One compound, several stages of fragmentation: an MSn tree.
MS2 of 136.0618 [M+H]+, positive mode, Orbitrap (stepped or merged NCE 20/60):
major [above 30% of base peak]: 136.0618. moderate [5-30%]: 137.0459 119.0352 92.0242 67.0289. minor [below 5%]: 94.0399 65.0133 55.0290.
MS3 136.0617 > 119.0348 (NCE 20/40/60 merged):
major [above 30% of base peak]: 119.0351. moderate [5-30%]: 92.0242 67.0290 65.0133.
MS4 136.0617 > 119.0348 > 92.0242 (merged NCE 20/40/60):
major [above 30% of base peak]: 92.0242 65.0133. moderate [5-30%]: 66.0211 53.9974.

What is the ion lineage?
C5H6N5+ -(H3N)-> C5H3N4+ -(CHN)-> C4H2N3+
1. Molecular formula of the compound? C5H5N5
2. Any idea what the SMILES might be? Nc1ncnc2nc[nH]c12
3. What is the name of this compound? adenine
